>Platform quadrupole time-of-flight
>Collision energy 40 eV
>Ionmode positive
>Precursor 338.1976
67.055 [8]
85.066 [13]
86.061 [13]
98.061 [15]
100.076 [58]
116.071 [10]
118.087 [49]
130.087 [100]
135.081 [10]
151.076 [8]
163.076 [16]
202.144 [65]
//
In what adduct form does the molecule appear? [M+H]+. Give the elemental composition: C18H27NO5. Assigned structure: COc1ccc2c(c1)OCCN(CC(O)COC1CCOCC1)C2.
